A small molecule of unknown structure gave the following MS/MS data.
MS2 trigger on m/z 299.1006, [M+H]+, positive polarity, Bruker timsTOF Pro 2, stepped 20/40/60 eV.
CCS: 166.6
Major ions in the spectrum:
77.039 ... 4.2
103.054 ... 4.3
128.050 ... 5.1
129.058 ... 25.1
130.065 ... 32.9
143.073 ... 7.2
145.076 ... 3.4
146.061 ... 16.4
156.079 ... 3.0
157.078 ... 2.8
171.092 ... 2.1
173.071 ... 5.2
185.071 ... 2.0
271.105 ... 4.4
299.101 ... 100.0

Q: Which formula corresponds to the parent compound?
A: C14H13F3N2O2
Q: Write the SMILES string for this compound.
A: O=C(NCCC(O)C(F)(F)F)c1ccnc2ccccc12
